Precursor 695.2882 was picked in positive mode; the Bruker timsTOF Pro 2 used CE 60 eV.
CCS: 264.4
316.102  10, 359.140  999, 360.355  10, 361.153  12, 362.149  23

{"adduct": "[2M+Na]+", "formula": "C17H24N2O3S", "fragments": "359.140 C17H24N2NaO3S+"}
